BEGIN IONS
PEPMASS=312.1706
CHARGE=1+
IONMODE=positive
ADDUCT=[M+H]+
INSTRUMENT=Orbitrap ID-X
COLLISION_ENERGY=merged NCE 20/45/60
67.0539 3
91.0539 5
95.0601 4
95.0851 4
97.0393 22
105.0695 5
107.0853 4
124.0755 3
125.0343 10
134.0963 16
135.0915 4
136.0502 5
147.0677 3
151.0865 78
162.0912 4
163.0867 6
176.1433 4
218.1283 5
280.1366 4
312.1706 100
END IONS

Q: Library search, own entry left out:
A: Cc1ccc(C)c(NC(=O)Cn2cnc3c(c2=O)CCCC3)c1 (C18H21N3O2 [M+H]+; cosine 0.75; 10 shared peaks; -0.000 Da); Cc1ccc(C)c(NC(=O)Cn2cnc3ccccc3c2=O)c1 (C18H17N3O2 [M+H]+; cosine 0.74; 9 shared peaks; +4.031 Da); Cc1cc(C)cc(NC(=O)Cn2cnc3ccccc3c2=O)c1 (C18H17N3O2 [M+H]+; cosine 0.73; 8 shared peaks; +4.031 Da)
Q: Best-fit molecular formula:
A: C18H21N3O2
Q: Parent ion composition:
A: C18H22N3O2+
Q: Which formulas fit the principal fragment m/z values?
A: 163.0867 C9H11N2O+; 151.0865 C8H11N2O+; 134.0963 C9H12N+
Q: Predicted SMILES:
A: Cc1cccc(NC(=O)Cn2cnc3c(c2=O)CCCC3)c1C
